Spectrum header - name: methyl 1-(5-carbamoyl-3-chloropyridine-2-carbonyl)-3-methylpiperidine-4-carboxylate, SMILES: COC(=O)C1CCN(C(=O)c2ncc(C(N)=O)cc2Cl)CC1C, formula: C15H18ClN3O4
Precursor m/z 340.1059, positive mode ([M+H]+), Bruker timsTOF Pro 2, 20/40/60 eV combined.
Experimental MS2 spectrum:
76.0187 9
111.9953 53
155.0012 100
182.9962 48
212.0224 8
280.0852 61
308.0801 20
340.1064 80
CCS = 175.7
